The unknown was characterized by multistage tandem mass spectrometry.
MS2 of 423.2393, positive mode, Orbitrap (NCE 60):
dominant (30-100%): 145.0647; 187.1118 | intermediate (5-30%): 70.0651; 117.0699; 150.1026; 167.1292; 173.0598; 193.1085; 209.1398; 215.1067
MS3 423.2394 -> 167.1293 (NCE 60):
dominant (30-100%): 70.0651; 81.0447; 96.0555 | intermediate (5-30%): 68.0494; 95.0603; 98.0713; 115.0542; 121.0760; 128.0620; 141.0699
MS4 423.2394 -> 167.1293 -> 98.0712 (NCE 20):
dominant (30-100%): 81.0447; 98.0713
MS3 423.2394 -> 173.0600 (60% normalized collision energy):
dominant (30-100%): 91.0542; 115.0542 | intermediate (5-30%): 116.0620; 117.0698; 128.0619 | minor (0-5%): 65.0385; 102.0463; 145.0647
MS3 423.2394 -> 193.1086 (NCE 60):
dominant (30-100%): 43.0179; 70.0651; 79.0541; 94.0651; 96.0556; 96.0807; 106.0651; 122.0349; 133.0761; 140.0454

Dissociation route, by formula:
C24H31N4O3+ -(C16H16O3)-> C8H15N4+ -(C4H7N)-> C4H8N3+
C24H31N4O3+ -(C13H22N4O)-> C11H9O2+
C24H31N4O3+ -(C15H18O2)-> C9H13N4O+
Adduct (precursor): [M+H]+
Identify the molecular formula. C24H30N4O3
Can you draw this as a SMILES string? CC(=O)Nc1cn[nH]c1C1CCCN(C(=O)Cc2coc3cc(C)c(C(C)C)cc23)C1
